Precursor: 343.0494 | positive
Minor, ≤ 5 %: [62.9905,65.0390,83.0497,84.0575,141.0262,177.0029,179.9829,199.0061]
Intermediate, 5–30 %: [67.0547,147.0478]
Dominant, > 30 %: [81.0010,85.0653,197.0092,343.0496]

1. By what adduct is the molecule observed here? [M+H]+
2. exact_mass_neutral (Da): 342.0417
3. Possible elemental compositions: C12H14ClF3N2O2S (+1.4 ppm), C15H16ClFN2S2 (-1.8 ppm), C8H12F5N2O5P (+5.0 ppm), C8H14ClF3N2O7 (-6.0 ppm), C11H16ClFN2O5S (-9.1 ppm); 127 CHNOPSFCl formulas within 10 ppm
4. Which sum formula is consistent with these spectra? C12H14ClF3N2O2S
5. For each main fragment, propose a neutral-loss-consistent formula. 197.0092 C6H5ClF3N2+; 147.0478 C6H11O2S+; 81.0010 CH5O2S+
6. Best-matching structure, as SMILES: CC(Nc1ncc(C(F)(F)F)cc1Cl)C1(S(C)(=O)=O)CC1
7. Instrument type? Bruker timsTOF Pro 2
8. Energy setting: 20/40/60 eV combined
9. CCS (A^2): 168.4
